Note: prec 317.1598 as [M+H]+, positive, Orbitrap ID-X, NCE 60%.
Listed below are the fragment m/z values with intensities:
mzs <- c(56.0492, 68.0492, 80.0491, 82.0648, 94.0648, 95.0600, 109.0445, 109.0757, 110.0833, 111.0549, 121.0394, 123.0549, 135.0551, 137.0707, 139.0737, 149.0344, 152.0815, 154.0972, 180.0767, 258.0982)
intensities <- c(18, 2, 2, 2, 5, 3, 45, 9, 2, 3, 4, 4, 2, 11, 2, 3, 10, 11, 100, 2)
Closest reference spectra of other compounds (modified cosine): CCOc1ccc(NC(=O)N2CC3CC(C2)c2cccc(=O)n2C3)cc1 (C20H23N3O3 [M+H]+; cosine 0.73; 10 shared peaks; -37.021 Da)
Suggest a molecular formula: C16H20N4O3
Assigned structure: Cc1nc(OC)nc(C)c1NC(=O)Nc1ccc(OC)cc1C
Identify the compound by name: 1-(4-methoxy-2-methylphenyl)-3-(2-methoxy-4,6-dimethylpyrimidin-5-yl)urea
